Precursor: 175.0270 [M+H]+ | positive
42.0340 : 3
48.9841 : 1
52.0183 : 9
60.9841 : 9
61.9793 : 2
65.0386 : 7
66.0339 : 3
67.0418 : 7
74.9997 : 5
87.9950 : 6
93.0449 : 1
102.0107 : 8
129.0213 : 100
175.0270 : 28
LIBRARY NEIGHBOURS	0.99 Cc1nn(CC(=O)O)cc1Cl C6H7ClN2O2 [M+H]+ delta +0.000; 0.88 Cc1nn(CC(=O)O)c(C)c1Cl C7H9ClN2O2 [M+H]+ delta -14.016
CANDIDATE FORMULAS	C6H7ClN2O2 (+0.7 ppm), C5H7N2O3P (+1.7 ppm)
FORMULA	C6H7ClN2O2
PRECURSOR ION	C6H8ClN2O2+
SMILES	Cc1c(Cl)cnn1CC(=O)O
INSTRUMENT	Orbitrap ID-X
COLLISION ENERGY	merged NCE 20/30/60
